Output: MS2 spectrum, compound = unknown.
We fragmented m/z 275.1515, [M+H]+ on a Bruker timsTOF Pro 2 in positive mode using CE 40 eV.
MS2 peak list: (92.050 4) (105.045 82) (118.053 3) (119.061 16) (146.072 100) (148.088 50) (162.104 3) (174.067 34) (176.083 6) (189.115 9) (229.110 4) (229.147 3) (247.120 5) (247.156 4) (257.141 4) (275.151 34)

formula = C14H18N4O2
rdbe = 8
groups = amide, alcohol, pyridine, pyrrolidine, pyrazole
smiles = Cc1cc(C(=O)N2CCC(C)(O)C2)c2cnn(C)c2n1
